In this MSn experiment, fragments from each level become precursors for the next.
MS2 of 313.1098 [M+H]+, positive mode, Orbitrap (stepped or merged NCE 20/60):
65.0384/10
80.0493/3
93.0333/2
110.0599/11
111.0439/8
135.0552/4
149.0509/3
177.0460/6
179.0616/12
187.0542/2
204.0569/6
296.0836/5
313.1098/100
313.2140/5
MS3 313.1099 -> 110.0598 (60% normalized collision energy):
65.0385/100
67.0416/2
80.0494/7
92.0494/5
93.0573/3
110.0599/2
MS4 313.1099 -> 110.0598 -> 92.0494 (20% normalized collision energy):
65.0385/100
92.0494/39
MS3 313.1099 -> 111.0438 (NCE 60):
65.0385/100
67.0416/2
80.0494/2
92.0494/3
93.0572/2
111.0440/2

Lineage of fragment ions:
C16H14FN4O2+ -(C10H6FN3O)-> C6H8NO+ -(H2O)-> C6H6N+
Question: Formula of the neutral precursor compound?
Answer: C16H13FN4O2
Question: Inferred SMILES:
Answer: Oc1cccc(Nc2ncc(F)c(Nc3cccc(O)c3)n2)c1
